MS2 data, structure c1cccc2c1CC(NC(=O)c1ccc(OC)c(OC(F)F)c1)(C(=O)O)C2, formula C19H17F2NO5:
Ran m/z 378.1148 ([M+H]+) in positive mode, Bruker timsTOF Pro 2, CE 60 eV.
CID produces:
peaks = {201.037: 100, 151.040: 96, 110.017: 75, 95.030: 66, 123.044: 40, 77.039: 36, 95.050: 29, 173.041: 18, 97.045: 15, 132.081: 13, 108.021: 10, 75.024: 9, 92.026: 7, 158.018: 5, 115.055: 4, 67.055: 4, 117.058: 4}
